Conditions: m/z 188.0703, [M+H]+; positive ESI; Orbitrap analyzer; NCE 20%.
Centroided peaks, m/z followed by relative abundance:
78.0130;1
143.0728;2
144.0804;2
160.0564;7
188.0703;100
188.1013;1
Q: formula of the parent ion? C11H10NO2+. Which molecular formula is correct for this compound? C11H9NO2. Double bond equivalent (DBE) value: 8. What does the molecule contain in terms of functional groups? carboxylic acid, benzene ring, pyridine. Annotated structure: O=C(O)Cc1ccc2cnccc2c1. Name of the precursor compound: 2-(isoquinolin-6-yl)acetic acid.
